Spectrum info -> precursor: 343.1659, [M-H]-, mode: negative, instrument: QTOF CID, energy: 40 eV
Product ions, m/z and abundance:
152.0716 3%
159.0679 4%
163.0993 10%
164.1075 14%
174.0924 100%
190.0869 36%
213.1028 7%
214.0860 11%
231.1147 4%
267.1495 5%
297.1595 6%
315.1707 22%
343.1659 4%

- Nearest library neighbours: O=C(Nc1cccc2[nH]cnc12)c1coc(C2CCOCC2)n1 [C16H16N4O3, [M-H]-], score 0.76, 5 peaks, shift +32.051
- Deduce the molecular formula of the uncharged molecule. C19H24N2O4
- For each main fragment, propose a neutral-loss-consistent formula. 315.1707 C18H23N2O3-; 297.1595 C18H21N2O2-; 267.1495 C17H19N2O-; 231.1147 C13H15N2O2-; 213.1028 C13H13N2O-; 190.0869 C11H12NO2-; 174.0924 C11H12NO-; 164.1075 C10H14NO-
- Which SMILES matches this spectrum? CC(C)(C)c1cccc(NC(=O)c2coc(C3CCOCC3)n2)c1O
